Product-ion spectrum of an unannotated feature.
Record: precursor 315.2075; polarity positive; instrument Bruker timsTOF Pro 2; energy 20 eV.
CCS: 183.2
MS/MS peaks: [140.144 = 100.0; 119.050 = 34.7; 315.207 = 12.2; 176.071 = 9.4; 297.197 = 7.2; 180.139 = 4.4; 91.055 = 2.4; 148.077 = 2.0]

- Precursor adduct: [M+H]+
- Give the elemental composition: C19H26N2O2
- SMILES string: Cc1ccccc1C(=O)NCC(=O)N1CCC2(CCC(C)C2)C1
